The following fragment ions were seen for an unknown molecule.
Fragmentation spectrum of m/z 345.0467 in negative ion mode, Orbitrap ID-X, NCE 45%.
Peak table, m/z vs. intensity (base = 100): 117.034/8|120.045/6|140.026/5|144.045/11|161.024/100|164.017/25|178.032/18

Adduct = [M-H]-
Formula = C17H15ClN2O2S
Smiles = Cc1cc2c(=O)n(CC(=O)Nc3cc(Cl)ccc3C)ccc2s1
